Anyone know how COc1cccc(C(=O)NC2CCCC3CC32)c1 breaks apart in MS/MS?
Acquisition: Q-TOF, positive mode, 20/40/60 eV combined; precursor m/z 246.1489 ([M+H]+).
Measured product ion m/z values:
mid-size peaks (5 to 30%): 92.0260 / 109.0652 | big peaks (over 30%): 77.0388 / 95.0859 / 107.0495 / 135.0447 / 152.0713 / 246.1495
CCS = 156.7
